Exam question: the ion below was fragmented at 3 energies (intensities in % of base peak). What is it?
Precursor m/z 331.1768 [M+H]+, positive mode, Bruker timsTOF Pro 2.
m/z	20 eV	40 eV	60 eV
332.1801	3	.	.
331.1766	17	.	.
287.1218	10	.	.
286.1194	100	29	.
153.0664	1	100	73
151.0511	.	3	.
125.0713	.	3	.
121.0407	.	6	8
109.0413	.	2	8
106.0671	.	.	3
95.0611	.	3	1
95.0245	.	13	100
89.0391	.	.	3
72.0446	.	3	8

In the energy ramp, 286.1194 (C15H16N3O3+) starts as the base peak and 95.0245 (C4H3N2O+) ends as it.
1. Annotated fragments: 286.1194 C15H16N3O3+; 153.0664 C7H9N2O2+; 95.0245 C4H3N2O+
2. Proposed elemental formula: C17H22N4O3
3. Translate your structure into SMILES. Cc1ccc(C(=O)N(C)C)cc1NC(=O)c1cnn(CCOC)c1
